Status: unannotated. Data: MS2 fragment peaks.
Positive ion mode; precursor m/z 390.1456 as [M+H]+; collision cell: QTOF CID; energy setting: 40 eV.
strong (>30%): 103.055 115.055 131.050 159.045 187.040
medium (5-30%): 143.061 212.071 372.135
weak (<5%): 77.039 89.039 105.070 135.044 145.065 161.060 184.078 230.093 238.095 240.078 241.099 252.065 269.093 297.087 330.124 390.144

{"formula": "C22H19N3O4", "groups": "amide, benzene ring, pyrazole", "smiles": "Cc1ccc2c(=O)cc(C(=O)Nc3c(C)n(C)n(-c4ccccc4)c3=O)oc2c1", "name": "N-(1,5-dimethyl-3-oxo-2-phenyl-2,3-dihydro-1H-pyrazol-4-yl)-7-methyl-4-oxo-4H-chromene-2-carboxamide"}
